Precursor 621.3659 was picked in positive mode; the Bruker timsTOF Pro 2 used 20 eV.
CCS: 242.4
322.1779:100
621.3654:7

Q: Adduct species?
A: [2M+Na]+
Q: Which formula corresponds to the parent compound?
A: C19H25NO2
Q: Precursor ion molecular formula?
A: C38H50N2NaO4+
